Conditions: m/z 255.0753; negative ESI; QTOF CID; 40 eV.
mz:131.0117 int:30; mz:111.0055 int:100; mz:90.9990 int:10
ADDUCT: [M-H]-
NEUTRAL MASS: 256.0823
FORMULA: C12H11F3N2O
RDBE: 7
SMILES: CCC(CC#N)NC(=O)c1cc(F)c(F)cc1F
